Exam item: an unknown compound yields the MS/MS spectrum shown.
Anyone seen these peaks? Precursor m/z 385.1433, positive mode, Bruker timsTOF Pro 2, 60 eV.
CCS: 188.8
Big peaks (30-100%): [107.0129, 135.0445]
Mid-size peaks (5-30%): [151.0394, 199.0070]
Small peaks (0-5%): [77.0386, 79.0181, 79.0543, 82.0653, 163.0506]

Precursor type [M+H]+; M(neutral) = 385.1433 - 1.0073 = 384.1360 Da.
Accurate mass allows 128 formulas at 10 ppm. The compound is C17H24N2O6S (+1.3 ppm, 7 rings plus double bonds).
What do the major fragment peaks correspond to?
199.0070 C8H7O4S+, loss of C9H18N2O2
135.0445 C8H7O2+, loss of C9H18N2O4S
107.0129 C6H3O2+, loss of C11H22N2O4S
82.0653 C5H8N+, loss of C12H17NO6S
77.0386 C6H5+, loss of C11H20N2O6S; phenyl
Bond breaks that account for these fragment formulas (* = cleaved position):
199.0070 *S(=O)(=O)c1ccc2c(c1)OCCO2
135.0445 *c1ccc2c(c1)OCCO2
82.0653 *C1CCN(*)CC1
Hence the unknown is CCN(CC(=O)O)C1CCN(S(=O)(=O)c2ccc3c(c2)OCCO3)CC1, corresponding to C17H24N2O6S.
